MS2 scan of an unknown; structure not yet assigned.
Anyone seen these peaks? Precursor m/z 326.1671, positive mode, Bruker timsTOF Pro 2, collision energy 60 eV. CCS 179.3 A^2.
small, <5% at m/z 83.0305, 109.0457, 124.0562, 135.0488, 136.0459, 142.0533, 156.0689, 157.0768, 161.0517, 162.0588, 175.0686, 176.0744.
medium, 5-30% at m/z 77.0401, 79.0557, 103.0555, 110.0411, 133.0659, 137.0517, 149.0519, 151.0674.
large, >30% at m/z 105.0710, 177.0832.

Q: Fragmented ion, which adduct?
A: [M+H]+
Q: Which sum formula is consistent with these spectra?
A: C19H20FN3O
Q: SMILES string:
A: Cc1ccc(C(=O)NCCc2nc3c(F)cccc3n2C)c(C)c1
